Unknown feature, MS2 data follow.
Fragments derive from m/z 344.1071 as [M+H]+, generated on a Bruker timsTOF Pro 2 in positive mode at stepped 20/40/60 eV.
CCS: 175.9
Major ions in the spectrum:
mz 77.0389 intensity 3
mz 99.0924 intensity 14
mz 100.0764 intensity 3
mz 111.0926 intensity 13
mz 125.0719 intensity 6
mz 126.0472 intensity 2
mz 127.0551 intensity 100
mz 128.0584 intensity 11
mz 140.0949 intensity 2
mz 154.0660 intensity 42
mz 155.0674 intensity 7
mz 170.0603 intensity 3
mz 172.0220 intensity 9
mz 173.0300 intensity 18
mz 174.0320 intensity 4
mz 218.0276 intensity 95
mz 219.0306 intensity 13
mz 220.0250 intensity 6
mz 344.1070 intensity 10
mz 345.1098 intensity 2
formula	C17H17N3O3S
smiles	CCCCc1noc(CN2c3cccc4cccc(c34)S2(=O)=O)n1
